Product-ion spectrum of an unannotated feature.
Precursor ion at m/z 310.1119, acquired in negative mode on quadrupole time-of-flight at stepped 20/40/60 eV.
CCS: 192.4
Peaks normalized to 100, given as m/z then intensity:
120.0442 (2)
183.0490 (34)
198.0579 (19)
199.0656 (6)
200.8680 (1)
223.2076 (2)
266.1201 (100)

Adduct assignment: [M-H]-. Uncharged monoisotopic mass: 311.1191. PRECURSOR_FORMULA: C15H20NO4S-. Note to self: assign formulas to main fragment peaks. 266.1201 C14H20NO2S-; 198.0579 C9H12NO2S-; 183.0490 C9H11O2S-. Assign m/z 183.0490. C9H11O2S-. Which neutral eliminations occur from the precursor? CO2 (carbon dioxide) to 266.1201. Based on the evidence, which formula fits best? C15H21NO4S. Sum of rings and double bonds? 6. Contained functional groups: carboxylic acid, sulfonamide, benzene ring, pyrrolidine. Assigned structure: CC(C)c1ccc(S(=O)(=O)N2CCCC2CC(=O)O)cc1. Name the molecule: 2-{1-[4-(propan-2-yl)benzenesulfonyl]pyrrolidin-2-yl}acetic acid.
